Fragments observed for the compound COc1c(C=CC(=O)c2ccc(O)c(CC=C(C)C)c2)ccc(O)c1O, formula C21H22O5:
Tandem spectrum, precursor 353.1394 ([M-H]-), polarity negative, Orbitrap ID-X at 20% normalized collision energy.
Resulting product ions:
major: 353.1378 [C21H21O5-]
moderate: 150.0317 [C8H6O3-]; 338.1145 [C20H18O5-]
minor: 191.0341 [C10H7O4-]; 321.1131 [C20H17O4-]
